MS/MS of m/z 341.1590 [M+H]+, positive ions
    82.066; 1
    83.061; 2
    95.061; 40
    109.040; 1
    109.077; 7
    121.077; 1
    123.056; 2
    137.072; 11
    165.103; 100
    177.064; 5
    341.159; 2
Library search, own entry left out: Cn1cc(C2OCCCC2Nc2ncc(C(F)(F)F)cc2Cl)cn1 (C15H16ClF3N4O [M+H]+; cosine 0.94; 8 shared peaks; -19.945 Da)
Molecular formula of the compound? C16H19F3N4O
Which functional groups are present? secondary amine, pyridine, pyrazole, trifluoromethyl
Which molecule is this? (2R,3S)-2-(1-methyl-1H-pyrazol-4-yl)-N-{[3-(trifluoromethyl)pyridin-2-yl]methyl}oxan-3-amine
Which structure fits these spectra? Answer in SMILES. C1(c2cnn(C)c2)OCCCC1NCc1ncccc1C(F)(F)F
Instrument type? Bruker timsTOF Pro 2
Which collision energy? stepped 20/40/60 eV
Collision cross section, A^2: 175.3
